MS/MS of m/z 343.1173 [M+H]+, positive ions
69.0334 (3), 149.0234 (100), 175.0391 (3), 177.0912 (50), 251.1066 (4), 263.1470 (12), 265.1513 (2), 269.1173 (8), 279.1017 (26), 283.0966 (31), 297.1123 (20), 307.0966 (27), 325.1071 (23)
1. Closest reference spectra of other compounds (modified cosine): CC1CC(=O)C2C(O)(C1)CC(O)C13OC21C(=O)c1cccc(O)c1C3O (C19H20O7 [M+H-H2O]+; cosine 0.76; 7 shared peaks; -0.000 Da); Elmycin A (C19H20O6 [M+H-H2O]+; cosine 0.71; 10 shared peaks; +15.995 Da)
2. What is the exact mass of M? 342.1103
3. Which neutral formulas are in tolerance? C19H18O6 (-0.9 ppm), C18H13F3N4 (+2.3 ppm), C12H23FN2O4S2 (+5.0 ppm); 42 CHNOPSFCl formulas within 5 ppm
4. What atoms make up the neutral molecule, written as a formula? C19H18O6
5. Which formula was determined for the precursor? C19H19O6+
6. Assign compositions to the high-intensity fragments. 307.0966 C19H15O4+, 283.0966 C17H15O4+, 279.1017 C18H15O3+, 177.0912 C11H13O2+, 149.0234 C8H5O3+
7. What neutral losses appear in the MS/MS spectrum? H4O2 (two waters) to 307.0966
8. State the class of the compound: Benzenoids / Tetralins
9. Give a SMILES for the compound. CC1CC(=O)C2=C(C1)C1OC1C1(O)C2C(=O)c2cccc(O)c2C1O
10. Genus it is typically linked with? Streptomyces
11. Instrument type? Orbitrap ID-X
12. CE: NCE 20%
